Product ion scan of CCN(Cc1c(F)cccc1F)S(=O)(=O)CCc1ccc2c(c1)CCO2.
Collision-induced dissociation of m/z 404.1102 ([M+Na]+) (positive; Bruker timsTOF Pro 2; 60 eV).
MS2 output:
Masse 147.081, Int. 100 = C10H11O+ | Masse 119.089, Int. 28 | Masse 72.080, Int. 26 | Masse 79.055, Int. 22 | Masse 91.055, Int. 22 | Masse 128.061, Int. 17 | Masse 127.054, Int. 10 = C10H7+ | Masse 103.056, Int. 8 | Masse 98.987, Int. 6 = C2H4NaOS+ | Masse 107.050, Int. 6 | Masse 127.035, Int. 6 = C7H5F2+ | Masse 220.036, Int. 5 | Masse 132.058, Int. 5 | Masse 131.049, Int. 5 = C9H7O+ | Masse 109.057, Int. 4
